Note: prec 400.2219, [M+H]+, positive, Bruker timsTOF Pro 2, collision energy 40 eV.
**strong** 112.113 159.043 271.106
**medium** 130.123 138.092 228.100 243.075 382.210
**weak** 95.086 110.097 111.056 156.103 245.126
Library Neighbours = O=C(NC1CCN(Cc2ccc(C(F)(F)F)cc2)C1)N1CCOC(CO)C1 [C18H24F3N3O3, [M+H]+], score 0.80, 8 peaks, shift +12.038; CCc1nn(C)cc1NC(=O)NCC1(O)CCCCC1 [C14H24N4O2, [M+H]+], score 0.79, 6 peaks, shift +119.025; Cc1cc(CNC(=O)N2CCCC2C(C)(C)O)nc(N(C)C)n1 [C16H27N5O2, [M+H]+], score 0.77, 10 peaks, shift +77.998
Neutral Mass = 399.2134
Formula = C20H28F3N3O2
Groups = alcohol; tertiary amine; urea; benzene ring; pyrrolidine; trifluoromethyl
Smiles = CC(C)(O)C1CCCN1C(=O)NC1CCN(Cc2ccc(C(F)(F)F)cc2)C1
